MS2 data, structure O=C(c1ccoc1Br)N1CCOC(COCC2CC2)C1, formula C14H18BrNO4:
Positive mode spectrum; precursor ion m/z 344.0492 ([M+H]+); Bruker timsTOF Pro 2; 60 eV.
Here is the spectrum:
#m/z, intensità %, assegnazione
66.0117, 2.1, C4H2O+
104.9337, 4.1, 
106.9132, 8.1, 
116.9341, 16.5, C3H2Br+
130.9134, 36.7, 
144.9284, 2.3, C4H2BrO+
172.9237, 100.0, C5H2BrO2+
CCS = 164.7
